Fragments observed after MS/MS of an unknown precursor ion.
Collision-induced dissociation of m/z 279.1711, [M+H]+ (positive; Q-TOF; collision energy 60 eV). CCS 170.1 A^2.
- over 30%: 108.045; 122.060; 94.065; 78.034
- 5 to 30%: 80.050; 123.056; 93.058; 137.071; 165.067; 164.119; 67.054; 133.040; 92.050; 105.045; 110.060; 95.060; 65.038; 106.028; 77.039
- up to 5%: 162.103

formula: C15H22N2O3
smiles: c1(OC)ccc(CNC(=O)C2CCCOC2CC)cn1
